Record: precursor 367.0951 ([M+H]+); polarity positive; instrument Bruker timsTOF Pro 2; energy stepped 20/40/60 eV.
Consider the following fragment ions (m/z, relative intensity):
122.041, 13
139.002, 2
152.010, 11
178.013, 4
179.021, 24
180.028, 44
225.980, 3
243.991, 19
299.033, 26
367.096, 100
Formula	C17H19FN2O2S2
Smiles	O=S(=O)(c1csc(-c2ccc(F)cc2)n1)N(C1CCCC1)C1CC1
